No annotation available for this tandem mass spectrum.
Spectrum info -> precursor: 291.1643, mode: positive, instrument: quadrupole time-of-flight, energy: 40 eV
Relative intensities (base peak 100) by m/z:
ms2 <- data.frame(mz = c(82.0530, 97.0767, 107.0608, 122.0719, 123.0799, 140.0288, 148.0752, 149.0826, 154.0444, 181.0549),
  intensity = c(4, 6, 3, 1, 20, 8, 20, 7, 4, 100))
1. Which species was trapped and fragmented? [M+H]+
2. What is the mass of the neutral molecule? 290.1565
3. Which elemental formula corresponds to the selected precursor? C15H23N4S+
4. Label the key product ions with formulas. 181.0549 C7H9N4S+, 149.0826 C7H9N4+, 148.0752 C7H8N4+
5. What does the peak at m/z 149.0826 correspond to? C7H9N4+
6. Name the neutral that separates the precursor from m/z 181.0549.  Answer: C8H14
7. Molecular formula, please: C15H22N4S
8. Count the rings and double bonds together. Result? 7
9. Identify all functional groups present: thioether, pyrimidine
10. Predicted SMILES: C1CC(C)(C)CCC1Sc1nnc2cc(C)nc(C)n12
